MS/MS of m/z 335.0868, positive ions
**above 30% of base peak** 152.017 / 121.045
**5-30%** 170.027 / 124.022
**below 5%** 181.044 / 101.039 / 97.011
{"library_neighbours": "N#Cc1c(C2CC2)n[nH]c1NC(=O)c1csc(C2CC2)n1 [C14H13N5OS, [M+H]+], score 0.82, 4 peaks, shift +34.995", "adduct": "[M+H]+", "neutral_mass": "334.0787", "formula": "C16H15FN2O3S", "fragments": "152.017 C7H6NOS+; 121.045 C8H6F+", "smiles": "O=C(NCC(C(=O)O)c1ccc(F)cc1)c1csc(C2CC2)n1", "instrument": "Bruker timsTOF Pro 2", "collision_energy": "40 eV", "ccs": "176.1"}
